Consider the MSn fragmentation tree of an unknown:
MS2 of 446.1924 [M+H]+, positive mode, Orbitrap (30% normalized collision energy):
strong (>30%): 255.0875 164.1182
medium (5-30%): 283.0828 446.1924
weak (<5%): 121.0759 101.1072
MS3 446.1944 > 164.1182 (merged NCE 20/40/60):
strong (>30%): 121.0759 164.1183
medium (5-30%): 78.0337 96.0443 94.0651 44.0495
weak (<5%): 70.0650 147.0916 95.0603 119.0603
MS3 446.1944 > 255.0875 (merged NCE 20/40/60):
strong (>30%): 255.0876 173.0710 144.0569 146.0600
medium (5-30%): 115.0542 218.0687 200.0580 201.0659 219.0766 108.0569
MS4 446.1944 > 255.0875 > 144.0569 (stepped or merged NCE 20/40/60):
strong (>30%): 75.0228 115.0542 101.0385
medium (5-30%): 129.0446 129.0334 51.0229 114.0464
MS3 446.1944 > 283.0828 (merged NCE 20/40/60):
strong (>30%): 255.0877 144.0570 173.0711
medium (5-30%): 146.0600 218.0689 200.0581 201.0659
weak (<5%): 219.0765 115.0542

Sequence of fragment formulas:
C23H24N7O3+ -(C14H10N4O3)-> C9H14N3+
C23H24N7O3+ -(C10H13N3O)-> C13H11N4O2+
C23H24N7O3+ -(C9H13N3)-> C14H11N4O3+
Q: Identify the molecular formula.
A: C23H23N7O3
Q: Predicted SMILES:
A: COc1ccc(-c2cc3c(=O)n(CC(=O)N4CCN(c5ccccn5)CC4)ncn3n2)cc1
